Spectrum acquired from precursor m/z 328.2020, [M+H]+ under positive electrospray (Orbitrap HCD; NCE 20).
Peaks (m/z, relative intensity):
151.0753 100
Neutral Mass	327.1947
Formula	C19H25N3O2
Groups	methoxy, tertiary amine, benzene ring, pyridine, piperazine
Smiles	COc1ccc(CN2CCN(Cc3ccncc3)CC2)c(OC)c1
Name	1-(2,4-dimethoxybenzyl)-4-(pyridin-4-ylmethyl)piperazine
